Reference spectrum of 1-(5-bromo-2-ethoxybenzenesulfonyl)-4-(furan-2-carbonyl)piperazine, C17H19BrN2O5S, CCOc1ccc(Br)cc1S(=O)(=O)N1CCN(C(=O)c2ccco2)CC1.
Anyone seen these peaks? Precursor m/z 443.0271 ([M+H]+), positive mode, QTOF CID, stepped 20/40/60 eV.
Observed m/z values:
> 30 %: [95.013 [C5H3O2+] 443.028 [C17H20BrN2O5S+]]
5–30 %: [68.050 [C4H6N+] 142.950 [C5H4Br+] 179.082 [C9H11N2O2+] 190.917 [C5H4BrOS+] 218.911 [C6H4BrO2S+]]
≤ 5 %: [83.060 [C4H7N2+] 375.001 [C13H16BrN2O4S+]]
Collision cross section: 190.7
